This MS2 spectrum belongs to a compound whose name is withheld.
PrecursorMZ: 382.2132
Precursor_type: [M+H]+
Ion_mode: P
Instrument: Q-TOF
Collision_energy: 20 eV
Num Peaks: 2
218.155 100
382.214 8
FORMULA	C22H27N3O3
NAME	1-{[5-(2,5-dimethylfuran-3-yl)-1,3,4-oxadiazol-2-yl]methyl}-4-[(4-methoxyphenyl)methyl]piperidine
SMILES	COc1ccc(CC2CCN(Cc3nnc(-c4cc(C)oc4C)o3)CC2)cc1
